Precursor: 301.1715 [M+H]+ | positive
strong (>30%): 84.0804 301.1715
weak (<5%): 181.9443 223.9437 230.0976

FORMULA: C18H21FN2O
CLASS: Substituted pyrroles
SMILES: Cc1cc(C(=O)CN2CCCC2)c(C)n1-c1ccc(F)cc1
INSTRUMENT: Orbitrap ID-X
COLLISION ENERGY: NCE 20%
